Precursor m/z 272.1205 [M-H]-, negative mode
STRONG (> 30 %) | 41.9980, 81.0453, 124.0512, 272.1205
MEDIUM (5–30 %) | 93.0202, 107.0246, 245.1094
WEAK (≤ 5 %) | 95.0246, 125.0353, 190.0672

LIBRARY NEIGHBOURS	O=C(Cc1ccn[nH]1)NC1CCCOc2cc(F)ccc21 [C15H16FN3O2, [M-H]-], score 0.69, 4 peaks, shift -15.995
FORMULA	C15H16FN3O
DIAGNOSTIC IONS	41.9980 = cyanate
NAME	N-[2-(4-fluorophenyl)-2-methylcyclopropyl]-2-(1H-pyrazol-5-yl)acetamide
SMILES	CC1(c2ccc(F)cc2)CC1NC(=O)Cc1ccn[nH]1
INSTRUMENT	Orbitrap ID-X
COLLISION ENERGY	20% (normalized)
